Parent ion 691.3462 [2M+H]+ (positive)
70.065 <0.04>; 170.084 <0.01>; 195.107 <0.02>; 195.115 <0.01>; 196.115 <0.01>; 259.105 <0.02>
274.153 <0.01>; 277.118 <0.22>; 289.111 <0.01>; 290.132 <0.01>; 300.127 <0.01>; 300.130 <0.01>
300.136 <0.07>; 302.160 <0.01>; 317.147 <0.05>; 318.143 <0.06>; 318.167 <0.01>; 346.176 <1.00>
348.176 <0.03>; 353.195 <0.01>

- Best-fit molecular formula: C18H23N3O4
- Identify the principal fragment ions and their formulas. 346.176 C18H24N3O4+; 300.136 C16H18N3O3+; 277.118 C14H17N2O4+
- In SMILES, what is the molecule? CCOC(=O)Nc1cccc(NC(=O)C2CC(=O)N(C3CC3)C2)c1C
- MS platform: Bruker timsTOF Pro 2
- CE: 40 eV
- CCS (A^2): 263.6
